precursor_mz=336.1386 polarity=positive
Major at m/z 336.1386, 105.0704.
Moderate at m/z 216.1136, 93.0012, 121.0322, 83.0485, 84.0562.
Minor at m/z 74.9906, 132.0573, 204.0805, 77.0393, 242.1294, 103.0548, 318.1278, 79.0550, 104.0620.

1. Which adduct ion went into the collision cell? [M+H]+
2. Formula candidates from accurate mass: C16H21N3O3S (+2.9 ppm), C14H23FNO5P (+4.6 ppm), C12H25F3NO2PS (+5.2 ppm), C18H19F2NO3 (-5.9 ppm); 58 CHNOPSFCl formulas within 10 ppm
3. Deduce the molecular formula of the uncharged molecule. C16H21N3O3S
4. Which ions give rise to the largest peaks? 216.1136 C12H14N3O+, 132.0573 C4H10N3S+, 121.0322 C4H9O2S+, 105.0704 C8H9+, 93.0012 C2H5O2S+, 84.0562 C3H6N3+, 74.9906 C2H3OS+
5. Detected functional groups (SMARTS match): amide; sulfone; benzene ring; pyrazole
6. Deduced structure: c1(NC(=O)Cc2ccccc2C)cnn(CCS(=O)(=O)CC)c1
7. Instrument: Bruker timsTOF Pro 2
8. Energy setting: stepped 20/40/60 eV
9. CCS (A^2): 186.4
